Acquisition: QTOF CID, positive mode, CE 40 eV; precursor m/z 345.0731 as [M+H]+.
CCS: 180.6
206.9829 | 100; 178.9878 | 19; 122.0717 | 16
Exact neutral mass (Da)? 344.0652
Q: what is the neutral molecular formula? C14H12ClF3N4O
Top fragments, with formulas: 206.9829 C8H3ClF3O+, 178.9878 C7H3ClF3+, 122.0717 C6H8N3+
Which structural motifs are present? amide; benzene ring; trifluoromethyl; aryl chloride
2D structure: O=C(NCc1nncn1C1CC1)c1cc(Cl)cc(C(F)(F)F)c1
